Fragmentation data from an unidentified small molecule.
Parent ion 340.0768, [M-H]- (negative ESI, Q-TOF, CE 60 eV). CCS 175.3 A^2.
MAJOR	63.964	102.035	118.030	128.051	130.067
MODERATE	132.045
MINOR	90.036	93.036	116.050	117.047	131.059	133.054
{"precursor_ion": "C17H14N3O3S-", "fragments": "132.045 C8H6NO-, 130.067 C9H8N-, 128.051 C9H6N-, 118.030 C7H4NO-, 116.050 C8H6N-, 102.035 C7H4N-, 90.036 C6H4N-, 63.964 O2S-", "formula": "C17H15N3O3S", "groups": "nitrile; sulfonamide; benzene ring", "smiles": "CC(NS(=O)(=O)Cc1noc2ccccc12)c1ccc(C#N)cc1"}
